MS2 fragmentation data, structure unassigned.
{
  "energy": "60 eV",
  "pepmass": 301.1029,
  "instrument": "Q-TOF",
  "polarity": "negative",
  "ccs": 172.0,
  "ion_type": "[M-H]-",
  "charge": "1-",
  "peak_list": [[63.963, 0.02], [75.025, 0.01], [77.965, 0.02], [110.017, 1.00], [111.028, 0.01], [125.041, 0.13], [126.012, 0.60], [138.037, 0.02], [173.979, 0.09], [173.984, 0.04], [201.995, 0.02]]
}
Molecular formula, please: C13H19FN2O3S. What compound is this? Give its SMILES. COc1ccc(S(=O)(=O)NCC2CCCCN2)cc1F.
